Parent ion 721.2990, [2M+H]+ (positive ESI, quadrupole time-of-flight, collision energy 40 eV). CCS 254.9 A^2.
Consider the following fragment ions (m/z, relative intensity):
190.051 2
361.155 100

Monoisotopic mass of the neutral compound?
360.1474
Provide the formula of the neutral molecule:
C22H20N2O3
Major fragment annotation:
361.155 C22H21N2O3+
Canonical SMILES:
CCN(C(=O)c1cccc(N2CCOC2=O)c1)c1cccc2ccccc12
